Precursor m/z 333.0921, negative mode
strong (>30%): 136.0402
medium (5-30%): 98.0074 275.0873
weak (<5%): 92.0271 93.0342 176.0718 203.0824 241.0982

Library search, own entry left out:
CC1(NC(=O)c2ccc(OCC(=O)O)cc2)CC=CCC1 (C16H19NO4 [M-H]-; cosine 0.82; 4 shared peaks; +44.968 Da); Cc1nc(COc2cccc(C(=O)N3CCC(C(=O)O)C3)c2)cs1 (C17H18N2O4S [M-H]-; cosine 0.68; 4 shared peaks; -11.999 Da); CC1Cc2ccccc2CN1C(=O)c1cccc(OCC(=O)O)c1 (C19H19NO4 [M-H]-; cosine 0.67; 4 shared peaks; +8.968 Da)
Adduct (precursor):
[M-H]-
Candidate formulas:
C16H16ClFN4O (-0.9 ppm), C16H18N2O4S (+1.9 ppm), C10H21Cl2FN4O3 (+5.7 ppm); 88 CHNOPSFCl formulas within 10 ppm
Molecular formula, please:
C16H18N2O4S
Label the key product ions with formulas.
275.0873 C14H15N2O2S-; 176.0718 C10H10NO2-; 136.0402 C7H6NO2-; 98.0074 C4H4NS-; 93.0342 C6H5O-; 92.0271 C6H4O-
Structure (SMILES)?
Cc1cnc(C(C)(C)NC(=O)c2cccc(OCC(=O)O)c2)s1
Which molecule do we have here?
2-(3-{[2-(5-methyl-1,3-thiazol-2-yl)propan-2-yl]carbamoyl}phenoxy)acetic acid
Instrument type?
Bruker timsTOF Pro 2
Which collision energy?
40 eV
Collision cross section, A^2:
179.9
